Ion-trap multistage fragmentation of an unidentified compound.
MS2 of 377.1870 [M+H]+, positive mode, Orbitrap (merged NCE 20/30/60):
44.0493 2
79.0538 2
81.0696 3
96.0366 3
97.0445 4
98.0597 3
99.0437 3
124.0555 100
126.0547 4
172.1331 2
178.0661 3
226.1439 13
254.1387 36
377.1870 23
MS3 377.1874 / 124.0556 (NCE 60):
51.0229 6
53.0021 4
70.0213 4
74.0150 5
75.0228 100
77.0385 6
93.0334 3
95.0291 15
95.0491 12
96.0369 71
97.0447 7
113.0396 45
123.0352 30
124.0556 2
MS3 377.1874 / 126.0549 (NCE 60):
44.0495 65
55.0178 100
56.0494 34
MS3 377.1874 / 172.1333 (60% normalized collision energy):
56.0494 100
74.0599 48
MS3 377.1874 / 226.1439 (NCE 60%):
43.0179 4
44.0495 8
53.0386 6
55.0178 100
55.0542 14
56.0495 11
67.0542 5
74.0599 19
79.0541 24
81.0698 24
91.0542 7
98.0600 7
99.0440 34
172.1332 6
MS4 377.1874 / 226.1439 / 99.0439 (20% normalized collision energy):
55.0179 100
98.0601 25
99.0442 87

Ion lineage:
C20H26FN2O4+, minus C13H19NO4 gives C7H7FN+
C20H26FN2O4+, minus C14H18FNO2 gives C6H8NO2+
C20H26FN2O4+, minus C11H8FNO2 gives C9H18NO2+
C20H26FN2O4+, minus C8H6FNO gives C12H20NO3+, minus C7H13NO gives C5H7O2+
- Chemical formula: C20H25FN2O4
- Elucidated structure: O=C(C1CC(=O)N(c2ccc(F)cc2)C1)N1CCOCC2(CCOCC2)C1
- Best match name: 4-{3,8-dioxa-11-azaspiro[5.6]dodecane-11-carbonyl}-1-(4-fluorophenyl)pyrrolidin-2-one
